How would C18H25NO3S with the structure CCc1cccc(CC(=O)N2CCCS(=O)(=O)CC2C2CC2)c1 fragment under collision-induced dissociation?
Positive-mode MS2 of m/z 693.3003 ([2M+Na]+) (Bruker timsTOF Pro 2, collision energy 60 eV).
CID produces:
358.1447 ... 100;
190.0901 ... 15;
119.0862 ... 11;
204.1381 ... 3
Collision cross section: 248.1
